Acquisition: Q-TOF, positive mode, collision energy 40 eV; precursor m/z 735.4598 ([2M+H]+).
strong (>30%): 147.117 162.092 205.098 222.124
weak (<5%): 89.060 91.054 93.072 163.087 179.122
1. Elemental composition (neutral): C22H29N3O2
2. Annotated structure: CC(=O)Nc1cccc(C(C)NC(=O)NC(C)c2ccc(C(C)C)cc2)c1
